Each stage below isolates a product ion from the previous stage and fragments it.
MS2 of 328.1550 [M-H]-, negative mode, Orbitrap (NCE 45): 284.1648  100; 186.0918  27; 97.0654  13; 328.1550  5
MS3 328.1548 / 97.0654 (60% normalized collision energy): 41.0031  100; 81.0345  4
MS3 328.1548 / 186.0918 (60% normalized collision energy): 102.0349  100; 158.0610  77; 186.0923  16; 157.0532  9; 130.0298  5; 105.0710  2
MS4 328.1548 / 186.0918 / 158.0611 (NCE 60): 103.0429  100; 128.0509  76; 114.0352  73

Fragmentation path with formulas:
C19H22NO4-, minus C13H13NO3 gives C6H9O-
C19H22NO4-, minus C7H10O3 gives C12H12NO-, minus C2H4 gives C10H8NO-
FORMULA	C19H23NO4
SMILES	CC(C)(CC(=O)O)CC(=O)Nc1ccc2oc3c(c2c1)CCCC3
NAME	3,3-dimethyl-5-oxo-5-(6,7,8,9-tetrahydrodibenzo[b,d]furan-2-ylamino)pentanoic acid
